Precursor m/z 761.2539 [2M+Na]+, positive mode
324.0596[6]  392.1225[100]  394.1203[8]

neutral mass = 369.1323
formula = C17H21F2N3O2S
instrument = Bruker timsTOF Pro 2
collision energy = 40 eV
ccs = 261.9
